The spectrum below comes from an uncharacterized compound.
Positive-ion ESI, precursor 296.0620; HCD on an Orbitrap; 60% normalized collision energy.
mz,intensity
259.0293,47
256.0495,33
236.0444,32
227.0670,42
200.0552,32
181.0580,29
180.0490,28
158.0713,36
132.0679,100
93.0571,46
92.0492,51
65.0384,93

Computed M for [M+H]+: 296.0620 - 1.0073 = 295.0547
My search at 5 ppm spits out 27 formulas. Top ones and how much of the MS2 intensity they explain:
C11H7F6N3 +1.0 ppm, 80%
C8H11F2N5O3S -1.2 ppm, 82%
C9H15FN3O3PS -2.9 ppm, 76%
C10H15ClFN3O2S -3.5 ppm, 76%
C9H12F2N3O4P +4.7 ppm, 75%
Candidate C11H7F6N3 preferred (+1.0 ppm, RDBE 7); candidates such as C8H11F2N5O3S achieve the same coverage only with more heteroatom kinds.
Main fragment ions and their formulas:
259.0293 C11H4F5N2+, loss of FH4N
256.0495 C11H6F4N3+, loss of F2H2
227.0670 C10H8F3N3+, loss of CF3
158.0713 C9H8N3+, loss of C2F6
93.0571 C6H7N+, loss of C5HF6N2
92.0492 C6H6N+, loss of C5H2F6N2
Possible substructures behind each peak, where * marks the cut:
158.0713 *c1cc(*)n(-c2ccc(N)cc2)n1
93.0571 *c1ccc(N)cc1
92.0492 *c1ccc(N)cc1
Formula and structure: C11H7F6N3; Nc1ccc(-n2nc(C(F)(F)F)cc2C(F)(F)F)cc1
Caveat: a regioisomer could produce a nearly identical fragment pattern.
